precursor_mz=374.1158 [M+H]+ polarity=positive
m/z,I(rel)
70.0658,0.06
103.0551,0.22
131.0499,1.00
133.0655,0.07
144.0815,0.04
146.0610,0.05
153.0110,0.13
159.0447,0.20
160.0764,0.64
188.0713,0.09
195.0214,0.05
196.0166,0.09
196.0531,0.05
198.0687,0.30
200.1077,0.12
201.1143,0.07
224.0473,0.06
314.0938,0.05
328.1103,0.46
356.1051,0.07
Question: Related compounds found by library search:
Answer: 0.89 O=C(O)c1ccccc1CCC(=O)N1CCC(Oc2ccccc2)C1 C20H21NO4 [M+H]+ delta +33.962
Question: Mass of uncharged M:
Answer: 373.1081
Question: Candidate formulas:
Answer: C20H20ClNO4 (+1.2 ppm), C13H17ClFN7O3 (+5.3 ppm), C9H19F4N3O8 (-6.2 ppm), C11H13F2N9O4 (+7.1 ppm), C15H16N7O3P (+8.8 ppm); 115 CHNOPSFCl formulas within 10 ppm
Question: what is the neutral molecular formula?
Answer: C20H20ClNO4
Question: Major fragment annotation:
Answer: 328.1103 C19H19ClNO2+; 198.0687 C10H13ClNO+; 160.0764 C10H10NO+; 131.0499 C9H7O+; 103.0551 C8H7+
Question: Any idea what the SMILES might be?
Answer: O=C(O)c1ccccc1CCC(=O)N1CCC(Oc2ccccc2Cl)C1
Question: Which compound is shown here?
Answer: 2-{3-[3-(2-chlorophenoxy)pyrrolidin-1-yl]-3-oxopropyl}benzoic acid
Question: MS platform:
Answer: Bruker timsTOF Pro 2
Question: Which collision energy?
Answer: 40 eV
Question: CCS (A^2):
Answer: 183.6
